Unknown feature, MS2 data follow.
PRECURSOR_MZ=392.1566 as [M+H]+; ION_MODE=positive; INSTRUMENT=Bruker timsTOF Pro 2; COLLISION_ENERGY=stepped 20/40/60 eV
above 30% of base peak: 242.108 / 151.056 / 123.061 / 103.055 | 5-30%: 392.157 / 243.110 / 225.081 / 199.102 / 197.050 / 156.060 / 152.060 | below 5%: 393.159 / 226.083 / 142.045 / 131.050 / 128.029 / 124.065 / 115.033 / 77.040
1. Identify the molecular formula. C18H22FN5O2S
2. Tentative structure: Cc1nsc(N2CCCN(C(=O)NC3CCOc4c(F)cccc43)CC2)n1
